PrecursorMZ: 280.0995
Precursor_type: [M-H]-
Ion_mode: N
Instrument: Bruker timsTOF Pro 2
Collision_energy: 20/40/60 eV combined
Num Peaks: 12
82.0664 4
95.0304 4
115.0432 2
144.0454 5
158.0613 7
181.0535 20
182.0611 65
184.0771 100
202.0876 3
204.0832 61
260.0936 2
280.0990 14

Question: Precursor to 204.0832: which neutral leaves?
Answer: C2H4O3
Question: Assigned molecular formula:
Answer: C14H16FNO4
Question: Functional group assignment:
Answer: carboxylic acid, amide, methoxy, benzene ring, pyrrolidine, aryl fluoride
Question: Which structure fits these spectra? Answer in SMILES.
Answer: COCC1(C(=O)O)CCCN1C(=O)c1ccccc1F
